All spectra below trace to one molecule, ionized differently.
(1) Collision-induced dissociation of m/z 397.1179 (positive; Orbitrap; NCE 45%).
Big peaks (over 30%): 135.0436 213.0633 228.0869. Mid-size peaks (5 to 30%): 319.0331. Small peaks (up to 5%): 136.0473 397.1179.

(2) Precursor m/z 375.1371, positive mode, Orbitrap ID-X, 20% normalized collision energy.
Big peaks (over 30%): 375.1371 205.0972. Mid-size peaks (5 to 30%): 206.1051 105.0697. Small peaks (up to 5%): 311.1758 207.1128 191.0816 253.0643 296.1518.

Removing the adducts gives 374.1287 from 397.1179 as [M+Na]+, 374.1298 from 375.1371 as [M+H]+.
1. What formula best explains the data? C19H22N2O4S
2. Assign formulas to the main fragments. from the [M+H]+ precursor, 207.1128 C11H15N2O2+; 206.1051 C11H14N2O2+; 205.0972 C11H13N2O2+; 105.0697 C8H9+
3. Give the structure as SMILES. COc1ccc(NS(=O)(=O)CCc2ccccc2)cc1N1CCCC1=O
